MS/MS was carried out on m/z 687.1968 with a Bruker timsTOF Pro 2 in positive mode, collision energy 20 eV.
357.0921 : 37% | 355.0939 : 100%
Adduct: [2M+Na]+
Formula: C16H17ClN4O2
Rdbe: 10
